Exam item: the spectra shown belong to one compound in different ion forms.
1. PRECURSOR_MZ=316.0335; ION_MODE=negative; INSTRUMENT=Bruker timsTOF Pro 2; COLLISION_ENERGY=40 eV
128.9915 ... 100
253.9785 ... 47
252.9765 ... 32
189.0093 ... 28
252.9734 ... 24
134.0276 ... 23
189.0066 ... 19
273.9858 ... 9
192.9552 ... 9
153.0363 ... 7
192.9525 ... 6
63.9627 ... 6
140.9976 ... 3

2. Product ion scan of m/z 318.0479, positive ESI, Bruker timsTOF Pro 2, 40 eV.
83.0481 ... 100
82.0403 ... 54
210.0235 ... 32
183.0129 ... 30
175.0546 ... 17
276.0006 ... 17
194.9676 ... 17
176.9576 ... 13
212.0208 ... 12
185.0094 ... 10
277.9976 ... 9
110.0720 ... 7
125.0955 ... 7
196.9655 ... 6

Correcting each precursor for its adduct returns 317.0408 from 316.0335 as [M-H]-, 317.0406 from 318.0479 as [M+H]+.
1. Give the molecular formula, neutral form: C12H13ClFN3O2S
2. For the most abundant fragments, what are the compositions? from the [M-H]- precursor, 273.9858 C9H6ClFN3O2S-; 253.9785 C9H5ClN3O2S-; 252.9734 C9H4ClN3O2S-; 192.9552 C6H3ClFO2S-; 128.9915 C6H3ClF-
3. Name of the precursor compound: 3-chloro-2-fluoro-N-[1-(propan-2-yl)-1H-pyrazol-3-yl]benzene-1-sulfonamide
4. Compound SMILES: CC(C)n1ccc(NS(=O)(=O)c2cccc(Cl)c2F)n1
